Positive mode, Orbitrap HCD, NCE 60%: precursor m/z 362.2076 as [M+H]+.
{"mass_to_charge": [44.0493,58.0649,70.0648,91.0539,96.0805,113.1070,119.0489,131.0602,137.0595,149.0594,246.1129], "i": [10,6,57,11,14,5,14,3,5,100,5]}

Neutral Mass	361.2002
Precursor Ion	C19H28N3O4+
Fragments	149.0594 C9H9O2+, 96.0805 C6H10N+, 70.0648 C4H8N+
Diagnostic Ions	91.0539 = benzyl/tropylium
Formula	C19H27N3O4
Rdbe	8
Groups	amide; tertiary amine; benzene ring; piperidine
Smiles	CC(C(=O)NC1CCN(CC(=O)N(C)C)CC1)c1ccc2c(c1)OCO2
